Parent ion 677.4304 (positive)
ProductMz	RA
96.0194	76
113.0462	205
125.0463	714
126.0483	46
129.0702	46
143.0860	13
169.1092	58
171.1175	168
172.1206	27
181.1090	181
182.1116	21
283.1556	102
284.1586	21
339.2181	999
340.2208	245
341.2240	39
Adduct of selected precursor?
[2M+H]+
Elemental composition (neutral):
C20H26N4O
What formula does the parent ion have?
C40H53N8O2+
Assign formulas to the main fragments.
339.2181 C20H27N4O+, 283.1556 C16H19N4O+, 181.1090 C8H13N4O+, 171.1175 C13H15+, 125.0463 C4H5N4O+
Equivalents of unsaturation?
10
Molecular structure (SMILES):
CC(C)(C)n1cnc(C(=O)N2CC3(CCCC3)C2c2ccccc2)n1
What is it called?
2-(1-tert-butyl-1H-1,2,4-triazole-3-carbonyl)-1-phenyl-2-azaspiro[3.4]octane
Which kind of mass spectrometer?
Bruker timsTOF Pro 2
CE:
20/40/60 eV combined
Collision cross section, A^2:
280.5
